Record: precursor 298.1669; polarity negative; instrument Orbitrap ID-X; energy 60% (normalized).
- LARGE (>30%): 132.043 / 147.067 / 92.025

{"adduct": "[M-H]-", "formula": "C16H21N5O", "groups": "amide; pyrazole", "smiles": "Cn1ccc(-c2[nH]ncc2C(=O)NC2CC23CCCCC3)n1"}
